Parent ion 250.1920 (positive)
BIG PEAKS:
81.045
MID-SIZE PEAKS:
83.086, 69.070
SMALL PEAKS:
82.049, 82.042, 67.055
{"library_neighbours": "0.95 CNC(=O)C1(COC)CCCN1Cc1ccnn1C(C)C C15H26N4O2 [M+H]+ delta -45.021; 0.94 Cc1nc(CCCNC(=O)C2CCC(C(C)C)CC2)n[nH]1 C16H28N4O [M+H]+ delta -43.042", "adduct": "[M+H]+", "formula": "C14H23N3O", "precursor_ion": "C14H24N3O+", "smiles": "CC1CC(C(=O)NCc2ncc[nH]2)CC(C)(C)C1", "name": "N-[(1H-imidazol-2-yl)methyl]-3,3,5-trimethylcyclohexane-1-carboxamide", "instrument": "Bruker timsTOF Pro 2", "collision_energy": "60 eV", "ccs": "169.2"}
